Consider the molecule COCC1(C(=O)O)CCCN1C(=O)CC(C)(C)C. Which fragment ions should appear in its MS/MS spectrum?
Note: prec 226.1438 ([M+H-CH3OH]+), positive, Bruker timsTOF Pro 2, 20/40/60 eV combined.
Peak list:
m/z,RA
82.066,0.04
100.076,0.18
110.061,0.05
128.072,0.04
170.083,0.52
226.144,1.00
Collision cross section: 148.7
